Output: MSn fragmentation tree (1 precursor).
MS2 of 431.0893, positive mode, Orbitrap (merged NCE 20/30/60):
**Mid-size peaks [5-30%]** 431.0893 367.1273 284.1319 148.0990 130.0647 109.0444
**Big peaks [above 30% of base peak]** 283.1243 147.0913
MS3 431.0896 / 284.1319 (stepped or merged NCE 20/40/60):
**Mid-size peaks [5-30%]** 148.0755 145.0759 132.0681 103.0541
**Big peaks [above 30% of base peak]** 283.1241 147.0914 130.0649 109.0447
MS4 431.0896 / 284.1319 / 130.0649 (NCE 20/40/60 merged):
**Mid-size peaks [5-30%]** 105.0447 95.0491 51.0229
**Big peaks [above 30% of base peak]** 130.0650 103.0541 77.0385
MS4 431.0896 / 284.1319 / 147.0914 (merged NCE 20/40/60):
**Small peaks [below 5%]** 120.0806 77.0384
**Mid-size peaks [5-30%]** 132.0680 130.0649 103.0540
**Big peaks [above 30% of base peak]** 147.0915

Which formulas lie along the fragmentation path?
C21H20FN2O3S2+, minus C4H3O2S2 gives C17H17FN2O+, minus C8H9FNO gives C9H8N+
C21H20FN2O3S2+, minus C4H3O2S2 gives C17H17FN2O+, minus C8H6FO gives C9H11N2+
1. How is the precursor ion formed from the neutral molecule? [M+H]+
2. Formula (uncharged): C21H19FN2O3S2
3. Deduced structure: O=C(Cc1ccc(F)cc1)Nc1ccc2c(c1)N(S(=O)(=O)c1cccs1)CCC2
